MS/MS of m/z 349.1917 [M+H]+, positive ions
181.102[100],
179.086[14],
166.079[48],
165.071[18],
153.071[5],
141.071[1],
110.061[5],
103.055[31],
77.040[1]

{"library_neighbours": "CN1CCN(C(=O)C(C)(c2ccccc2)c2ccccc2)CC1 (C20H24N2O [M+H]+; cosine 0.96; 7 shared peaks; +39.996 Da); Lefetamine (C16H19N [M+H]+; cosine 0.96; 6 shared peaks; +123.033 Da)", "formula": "C22H24N2O2", "smiles": "Cc1noc(C)c1CCC(=O)NC(C)(c1ccccc1)c1ccccc1", "name": "3-(3,5-dimethyl-1,2-oxazol-4-yl)-N-(1,1-diphenylethyl)propanamide", "instrument": "Bruker timsTOF Pro 2", "collision_energy": "40 eV", "ccs": "183.4"}
